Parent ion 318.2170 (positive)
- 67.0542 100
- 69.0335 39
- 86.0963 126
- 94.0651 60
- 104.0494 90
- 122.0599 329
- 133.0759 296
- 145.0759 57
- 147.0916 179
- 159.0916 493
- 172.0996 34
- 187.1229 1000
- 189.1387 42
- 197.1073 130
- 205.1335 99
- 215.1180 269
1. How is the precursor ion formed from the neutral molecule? [M+H]+
2. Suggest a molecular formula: C18H27N3O2
3. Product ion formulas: 215.1180 C13H15N2O+, 197.1073 C13H13N2+, 187.1229 C12H15N2+, 159.0916 C10H11N2+, 147.0916 C9H11N2+, 133.0759 C8H9N2+, 122.0599 C7H8NO+, 86.0963 C5H12N+
4. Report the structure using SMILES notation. CC(O)c1cccc(N2CCC(C(=O)N3CCCCC3)CC2)n1
5. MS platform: Orbitrap ID-X
6. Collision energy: NCE 60%
